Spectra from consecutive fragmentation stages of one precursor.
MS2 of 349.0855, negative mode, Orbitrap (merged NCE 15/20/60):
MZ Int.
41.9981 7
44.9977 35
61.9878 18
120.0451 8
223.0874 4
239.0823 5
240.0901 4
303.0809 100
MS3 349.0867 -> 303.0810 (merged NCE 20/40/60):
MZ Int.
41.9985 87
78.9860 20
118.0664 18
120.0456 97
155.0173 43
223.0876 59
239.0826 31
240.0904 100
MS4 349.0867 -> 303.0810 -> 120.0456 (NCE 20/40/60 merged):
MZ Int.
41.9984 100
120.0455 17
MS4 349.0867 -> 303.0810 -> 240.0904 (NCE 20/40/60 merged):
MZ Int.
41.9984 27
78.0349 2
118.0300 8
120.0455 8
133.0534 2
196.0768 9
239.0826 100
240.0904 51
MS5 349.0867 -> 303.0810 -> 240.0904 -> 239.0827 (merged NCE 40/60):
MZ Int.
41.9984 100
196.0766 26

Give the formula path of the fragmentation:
C16H17N2O5S- -(CH2O2)-> C15H15N2O3S- -(C8H9NO2S)-> C7H6NO-
What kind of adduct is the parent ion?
[M+HCOO]-
What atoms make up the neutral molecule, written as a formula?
C15H16N2O3S
Inferred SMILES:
CS(=O)(=O)c1ccc(NCc2ccc(C(N)=O)cc2)cc1
